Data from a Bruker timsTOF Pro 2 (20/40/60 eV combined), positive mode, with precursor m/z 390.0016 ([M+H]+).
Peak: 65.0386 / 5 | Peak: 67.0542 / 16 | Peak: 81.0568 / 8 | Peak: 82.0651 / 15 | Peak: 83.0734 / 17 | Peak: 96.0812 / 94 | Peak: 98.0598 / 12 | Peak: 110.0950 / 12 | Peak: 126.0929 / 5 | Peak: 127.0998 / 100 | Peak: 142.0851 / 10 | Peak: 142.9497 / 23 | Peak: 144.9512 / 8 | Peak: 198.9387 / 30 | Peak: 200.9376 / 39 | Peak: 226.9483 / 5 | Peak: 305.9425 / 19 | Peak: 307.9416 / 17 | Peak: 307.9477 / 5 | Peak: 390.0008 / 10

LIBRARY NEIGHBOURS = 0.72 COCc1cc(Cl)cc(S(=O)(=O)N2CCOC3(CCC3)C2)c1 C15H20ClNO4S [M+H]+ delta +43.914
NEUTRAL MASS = 388.9933
FORMULA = C14H16BrNO5S
SMILES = O=C(O)c1cc(Br)cc(S(=O)(=O)N2CCOC3(CCC3)C2)c1
